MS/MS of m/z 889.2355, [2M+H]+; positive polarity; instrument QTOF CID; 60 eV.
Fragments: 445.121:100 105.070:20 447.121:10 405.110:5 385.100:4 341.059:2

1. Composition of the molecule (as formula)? C20H20F4N2O3S
2. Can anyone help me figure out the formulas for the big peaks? 105.070 C8H9+
3. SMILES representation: O=C1CC(CNS(=O)(=O)c2ccc(F)c(C(F)(F)F)c2)CN1CCc1ccccc1
